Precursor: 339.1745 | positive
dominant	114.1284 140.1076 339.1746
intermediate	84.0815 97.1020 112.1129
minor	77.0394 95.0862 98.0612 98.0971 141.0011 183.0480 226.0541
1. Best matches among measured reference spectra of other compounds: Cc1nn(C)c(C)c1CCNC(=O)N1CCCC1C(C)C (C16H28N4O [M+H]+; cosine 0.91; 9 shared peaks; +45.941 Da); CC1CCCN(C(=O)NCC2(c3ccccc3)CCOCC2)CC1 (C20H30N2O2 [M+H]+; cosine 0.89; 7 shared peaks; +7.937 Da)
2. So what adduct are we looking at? [M+H]+
3. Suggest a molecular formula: C17H26N2O3S
4. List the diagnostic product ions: 84.0815 = tetrahydropyridinium (piperidine type), 77.0394 = phenyl
5. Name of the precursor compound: N-[3-(benzenesulfonyl)propyl]-3-ethylpiperidine-1-carboxamide
6. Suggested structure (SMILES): C1CCN(C(=O)NCCCS(=O)(=O)c2ccccc2)CC1CC
7. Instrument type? Bruker timsTOF Pro 2
8. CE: stepped 20/40/60 eV
9. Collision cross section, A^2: 182.0
